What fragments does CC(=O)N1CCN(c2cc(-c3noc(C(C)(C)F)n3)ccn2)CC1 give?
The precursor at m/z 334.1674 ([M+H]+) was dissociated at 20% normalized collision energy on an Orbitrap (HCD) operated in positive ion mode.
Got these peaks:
{"mz": [86.060, 249.115, 292.157, 334.167],
 "abundance": [3, 7, 38, 100],
 "ann": ["C4H8NO+", "C12H14FN4O+", "C14H19FN5O+", "C16H21FN5O2+"]}
